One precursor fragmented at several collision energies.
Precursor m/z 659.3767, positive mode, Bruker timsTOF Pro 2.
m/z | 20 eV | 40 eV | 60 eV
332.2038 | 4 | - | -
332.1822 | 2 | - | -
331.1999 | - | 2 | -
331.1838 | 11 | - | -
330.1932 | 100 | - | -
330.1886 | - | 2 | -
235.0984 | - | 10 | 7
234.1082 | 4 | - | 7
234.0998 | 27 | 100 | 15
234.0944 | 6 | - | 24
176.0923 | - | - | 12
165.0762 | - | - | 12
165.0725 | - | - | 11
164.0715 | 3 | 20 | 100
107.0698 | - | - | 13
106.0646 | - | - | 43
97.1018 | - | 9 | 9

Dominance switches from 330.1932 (C17H24N5O2+) to 164.0715 (C9H10NO2+) across the collision energy range.
Question: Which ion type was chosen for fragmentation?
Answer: [2M+H]+
Question: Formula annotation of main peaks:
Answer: 330.1932 C17H24N5O2+; 234.0998 C10H12N5O2+; 164.0715 C9H10NO2+; 106.0646 C7H8N+
Question: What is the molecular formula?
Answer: C17H23N5O2
Question: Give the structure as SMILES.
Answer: CC1CCCCC1OCC(=O)Nc1ccc(Cc2nnn[nH]2)cc1
